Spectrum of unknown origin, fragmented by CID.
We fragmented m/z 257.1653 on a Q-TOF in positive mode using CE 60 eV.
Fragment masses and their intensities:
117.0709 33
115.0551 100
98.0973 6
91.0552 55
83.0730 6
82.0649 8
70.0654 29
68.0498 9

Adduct [M+H-H2O]+ -> M = 257.1653 + 17.0033 = 274.1686 Da
Formula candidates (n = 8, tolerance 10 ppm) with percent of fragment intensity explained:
C16H22N2O2 +1.7 ppm, 100%
C13H23FN2O3 -2.5 ppm, 100%
C14H27O3P -4.4 ppm, 22%
C9H19FN8O +7.3 ppm, 59%
Fragment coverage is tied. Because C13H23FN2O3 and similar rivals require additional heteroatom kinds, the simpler C16H22N2O2 is chosen (+1.7 ppm; RDBE 7).
Reading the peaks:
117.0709 C9H9+, loss of C7H12N2O
115.0551 C9H7+, loss of C7H14N2O
91.0552 C7H7+, loss of C9H14N2O; benzyl/tropylium
70.0654 C4H8N+, loss of C12H13NO
68.0498 C4H6N+, loss of C12H15NO
Fragmentation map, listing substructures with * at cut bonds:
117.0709 *C1Cc2ccccc2C1
115.0551 *C1Cc2ccccc2C1
In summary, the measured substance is N(C)(CC1(O)CCC1)C(=O)NC1Cc2ccccc2C1, of composition C16H22N2O2.
